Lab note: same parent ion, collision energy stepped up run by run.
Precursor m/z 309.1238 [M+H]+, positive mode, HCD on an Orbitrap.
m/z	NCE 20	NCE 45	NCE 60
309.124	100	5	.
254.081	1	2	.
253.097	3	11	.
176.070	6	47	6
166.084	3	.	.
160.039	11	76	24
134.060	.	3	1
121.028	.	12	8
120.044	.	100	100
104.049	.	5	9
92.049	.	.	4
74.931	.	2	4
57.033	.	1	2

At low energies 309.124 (C18H17N2O3+) dominates the spectrum; 120.044 (C7H6NO+) does so at high energies.
Assign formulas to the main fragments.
253.097 C15H13N2O2+, 160.039 C9H6NO2+, 120.044 C7H6NO+
What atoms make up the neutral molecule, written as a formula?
C18H16N2O3
Structure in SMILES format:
c12nc(-c3ccc(NC(=O)CC)cc3)oc(=O)c1cccc2C
Which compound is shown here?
N-[4-(8-methyl-4-oxo-4H-3,1-benzoxazin-2-yl)phenyl]propanamide
